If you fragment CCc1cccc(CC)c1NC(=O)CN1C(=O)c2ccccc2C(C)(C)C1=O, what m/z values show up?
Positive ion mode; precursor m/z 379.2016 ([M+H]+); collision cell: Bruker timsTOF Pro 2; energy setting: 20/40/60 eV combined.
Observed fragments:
- S, 30-100%: 145.0654,174.0922,202.0872,230.0818
- M, 5-30%: 115.0550,117.0706
- W, 0-5%: 91.0549,159.0686,379.2032
